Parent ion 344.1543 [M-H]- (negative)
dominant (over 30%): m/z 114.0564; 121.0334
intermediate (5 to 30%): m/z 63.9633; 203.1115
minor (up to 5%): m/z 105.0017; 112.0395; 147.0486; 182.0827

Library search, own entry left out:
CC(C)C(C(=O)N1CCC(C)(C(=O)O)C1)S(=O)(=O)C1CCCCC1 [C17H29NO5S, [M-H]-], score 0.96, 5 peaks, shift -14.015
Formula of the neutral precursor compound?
C16H27NO5S
Groups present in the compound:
carboxylic acid; amide; sulfone; pyrrolidine
Annotated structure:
CC(C)C(C(=O)N1CCC(C(=O)O)C1)S(=O)(=O)C1CCCCC1
Instrument:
Bruker timsTOF Pro 2
Which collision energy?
40 eV
Collision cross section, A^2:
177.0
